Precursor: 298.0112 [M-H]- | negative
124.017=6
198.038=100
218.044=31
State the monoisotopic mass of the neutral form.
299.0183
Formula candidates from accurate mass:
C13H11ClFNO2S (+0.6 ppm), C8H12Cl2FN5S (+3.4 ppm), C11H10ClF4NS (+8.7 ppm); 60 CHNOPSFCl formulas within 10 ppm
Neutral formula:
C13H11ClFNO2S
Which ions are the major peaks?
218.044 C12H9FNS-; 198.038 C12H8NS-
Functional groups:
carboxylic acid, benzene ring, thiazole, aryl fluoride, aryl chloride
Which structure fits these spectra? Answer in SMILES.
CC(C)(C(=O)O)c1csc(-c2c(F)cccc2Cl)n1
MS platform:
Bruker timsTOF Pro 2
Which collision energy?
40 eV
Collision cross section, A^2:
262.7
